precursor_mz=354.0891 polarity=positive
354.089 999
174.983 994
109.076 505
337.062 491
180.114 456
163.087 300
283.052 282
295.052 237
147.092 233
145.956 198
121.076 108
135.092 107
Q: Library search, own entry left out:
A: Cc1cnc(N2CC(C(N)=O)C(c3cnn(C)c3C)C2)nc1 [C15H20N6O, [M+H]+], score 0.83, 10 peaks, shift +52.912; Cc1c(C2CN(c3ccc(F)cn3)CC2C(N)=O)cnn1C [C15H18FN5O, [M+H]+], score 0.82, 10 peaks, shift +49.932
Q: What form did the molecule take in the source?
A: [M+H]+
Q: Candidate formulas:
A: C20H16ClNO3 (-0.1 ppm), C15H17Cl2N5O (+2.3 ppm), C14H21Cl2NO5 (+6.1 ppm), C15H22ClF2NS2 (-9.1 ppm); 109 CHNOPSFCl formulas within 10 ppm
Q: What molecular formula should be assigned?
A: C15H17Cl2N5O
Q: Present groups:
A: amide, pyridine, pyrrolidine, pyrazole, aryl chloride
Q: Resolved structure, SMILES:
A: Cc1c(C2CN(c3ncc(Cl)cc3Cl)CC2C(N)=O)cnn1C
Q: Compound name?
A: (3R,4S)-1-(3,5-dichloropyridin-2-yl)-4-(1,5-dimethyl-1H-pyrazol-4-yl)pyrrolidine-3-carboxamide
Q: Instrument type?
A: Bruker timsTOF Pro 2
Q: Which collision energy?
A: stepped 20/40/60 eV
Q: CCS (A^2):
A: 180.2
